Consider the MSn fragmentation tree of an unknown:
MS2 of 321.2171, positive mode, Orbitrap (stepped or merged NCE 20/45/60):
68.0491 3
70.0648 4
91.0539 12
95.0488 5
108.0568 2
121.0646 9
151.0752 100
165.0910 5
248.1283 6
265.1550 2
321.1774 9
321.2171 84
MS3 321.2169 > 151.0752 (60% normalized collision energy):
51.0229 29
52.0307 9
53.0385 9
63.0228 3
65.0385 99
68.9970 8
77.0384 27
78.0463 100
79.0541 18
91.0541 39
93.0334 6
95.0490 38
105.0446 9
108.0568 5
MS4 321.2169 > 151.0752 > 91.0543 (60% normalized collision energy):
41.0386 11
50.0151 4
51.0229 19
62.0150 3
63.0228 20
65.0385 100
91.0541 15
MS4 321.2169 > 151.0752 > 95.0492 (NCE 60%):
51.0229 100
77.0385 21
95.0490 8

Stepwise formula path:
C18H29N2O3+ -(C9H18N2O)-> C9H11O2+ -(C2H4O2)-> C7H7+
C18H29N2O3+ -(C9H18N2O)-> C9H11O2+ -(C3H4O)-> C6H7O+
Adduct: [M+H]+
Formula: C18H28N2O3
Smiles: c1(OC)cc(CN2CCC(C(=O)NC(C)(C)C)C2)cc(OC)c1
Name: N-tert-butyl-1-[(3,5-dimethoxyphenyl)methyl]pyrrolidine-3-carboxamide
